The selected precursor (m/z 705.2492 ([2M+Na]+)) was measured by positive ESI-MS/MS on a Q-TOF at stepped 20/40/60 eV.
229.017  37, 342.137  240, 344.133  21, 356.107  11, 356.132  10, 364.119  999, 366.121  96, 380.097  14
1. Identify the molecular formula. C16H23NO5S
2. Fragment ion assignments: 364.119 C16H23NNaO5S+, 229.017 C9H9O5S+
3. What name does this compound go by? 2-(4-methoxy-3-{[2-(propan-2-yl)pyrrolidin-1-yl]sulfonyl}phenyl)acetic acid
4. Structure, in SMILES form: C1CCN(S(=O)(=O)c2cc(CC(=O)O)ccc2OC)C1C(C)C
